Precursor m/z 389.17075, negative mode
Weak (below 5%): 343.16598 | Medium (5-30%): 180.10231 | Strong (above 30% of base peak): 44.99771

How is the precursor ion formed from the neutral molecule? [M+HCOO]-. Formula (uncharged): C19H24N2O4. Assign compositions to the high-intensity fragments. 180.10231 C10H14NO2-. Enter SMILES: CC(NC(=O)C1CC(=O)N(c2ccc3c(c2)OCCO3)C1)C1CCC1. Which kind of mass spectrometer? Orbitrap ID-X. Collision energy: NCE 15.
